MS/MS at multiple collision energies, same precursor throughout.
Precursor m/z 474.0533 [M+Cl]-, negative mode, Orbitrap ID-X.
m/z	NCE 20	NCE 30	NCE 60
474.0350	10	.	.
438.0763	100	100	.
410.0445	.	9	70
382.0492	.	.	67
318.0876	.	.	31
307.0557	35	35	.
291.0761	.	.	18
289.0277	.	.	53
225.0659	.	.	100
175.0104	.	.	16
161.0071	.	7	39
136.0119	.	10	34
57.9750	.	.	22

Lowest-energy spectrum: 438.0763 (C21H16N3O6S-) on top. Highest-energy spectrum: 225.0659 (C13H9N2O2-) on top.
1. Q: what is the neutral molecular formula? C21H17N3O6S
2. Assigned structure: CN1C(=O)c2cc(S(=O)(=O)Nc3ccc4c(c3)OCCO4)ccc2Oc2cccnc21
